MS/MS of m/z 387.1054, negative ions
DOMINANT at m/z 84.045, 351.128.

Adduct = [M+Cl]-
Candidate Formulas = C11H22ClFN8S (-0.2 ppm), C19H20N4OS (+0.6 ppm), C9H24ClF2N6O2P (+1.4 ppm), C12H23F3O8 (+4.2 ppm); 42 CHNOPSFCl formulas within 5 ppm
Formula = C19H20N4OS
Fragments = 351.128 C19H19N4OS-; 84.045 C4H6NO-
Smiles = CCc1cc2c(Nc3ccc(CN4CCCC4=O)cc3)ncnc2s1
Instrument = Orbitrap ID-X
Collision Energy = NCE 15/20/60 merged
